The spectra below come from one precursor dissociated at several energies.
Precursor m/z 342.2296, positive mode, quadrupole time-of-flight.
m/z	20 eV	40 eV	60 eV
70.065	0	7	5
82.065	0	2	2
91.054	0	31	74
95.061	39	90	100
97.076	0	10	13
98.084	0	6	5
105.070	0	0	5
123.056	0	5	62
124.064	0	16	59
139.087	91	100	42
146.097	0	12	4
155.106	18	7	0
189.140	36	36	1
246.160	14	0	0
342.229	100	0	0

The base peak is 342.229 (C19H28N5O+) when the collision energy is low and 95.061 (C5H7N2+) when it is high.
What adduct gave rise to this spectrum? [M+H]+
What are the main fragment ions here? 246.160 C14H20N3O+; 189.140 C12H17N2+; 155.106 C7H13N3O+; 146.097 C10H12N+; 139.087 C7H11N2O+; 123.056 C6H7N2O+; 97.076 C5H9N2+; 95.061 C5H7N2+
Candidate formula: C19H27N5O
Propose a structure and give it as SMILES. c1(CN2CCN(CC(=O)N(C)Cc3cnn(C)c3)CC2)ccccc1
Give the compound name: 2-(4-benzylpiperazin-1-yl)-N-methyl-N-[(1-methyl-1H-pyrazol-4-yl)methyl]acetamide
